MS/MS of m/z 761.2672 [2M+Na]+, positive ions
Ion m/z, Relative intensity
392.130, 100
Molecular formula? C21H23NO3S. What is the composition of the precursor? C42H46N2NaO6S2+. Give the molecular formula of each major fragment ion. 392.130 C21H23NNaO3S+. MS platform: Bruker timsTOF Pro 2. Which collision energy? 60 eV. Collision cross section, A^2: 262.8.
